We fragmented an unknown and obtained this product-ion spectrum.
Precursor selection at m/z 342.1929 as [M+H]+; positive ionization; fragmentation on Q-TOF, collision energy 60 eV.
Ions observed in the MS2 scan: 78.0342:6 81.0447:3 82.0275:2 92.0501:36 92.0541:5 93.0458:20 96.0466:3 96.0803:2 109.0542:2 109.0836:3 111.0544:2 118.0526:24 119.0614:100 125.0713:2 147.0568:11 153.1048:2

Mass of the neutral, [M+H]+ basis: 342.1929 - 1.0073 = 341.1856 Da
Mass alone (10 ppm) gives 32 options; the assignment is C18H23N5O2, error +1.3 ppm, RDBE 10.
Formulas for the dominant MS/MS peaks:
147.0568 C8H7N2O+, loss of C10H17N3O
119.0614 C7H7N2+, loss of C11H17N3O2
118.0526 C7H6N2+, loss of C11H18N3O2
93.0458 C5H5N2+, loss of C13H19N3O2
92.0501 C6H6N+, loss of C12H18N4O2
78.0342 C5H4N+, loss of C13H20N4O2
Substructures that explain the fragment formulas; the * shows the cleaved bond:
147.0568 *C(=O)c1cnc(C2CC2)nc1
119.0614 *c1cnc(C2CC2)nc1
118.0526 *c1cnc(C2CC2)nc1
Here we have 2-cyclopropyl-5-[(2S,3S)-3-(5-ethyl-1,3,4-oxadiazol-2-yl)-2-methylpiperidine-1-carbonyl]pyrimidine, C18H23N5O2, whose SMILES is n1cc(C(=O)N2CCCC(c3nnc(CC)o3)C2C)cnc1C1CC1.
